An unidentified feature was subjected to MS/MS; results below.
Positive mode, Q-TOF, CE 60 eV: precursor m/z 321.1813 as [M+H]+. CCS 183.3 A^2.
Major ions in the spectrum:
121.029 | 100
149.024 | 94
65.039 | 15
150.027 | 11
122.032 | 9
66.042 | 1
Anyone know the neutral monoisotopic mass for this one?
320.1736
Formula, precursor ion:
C17H25N2O4+
Fragment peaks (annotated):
149.024 C8H5O3+; 121.029 C7H5O2+; 65.039 C5H5+
The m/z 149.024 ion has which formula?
C8H5O3+
Q: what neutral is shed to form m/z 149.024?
C9H20N2O
Write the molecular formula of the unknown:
C17H24N2O4
IHD?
7
Groups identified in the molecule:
amide, tertiary amine, benzene ring, morpholine
Give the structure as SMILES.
CC(C)CN1CCOC(CNC(=O)c2ccc3c(c2)OCO3)C1
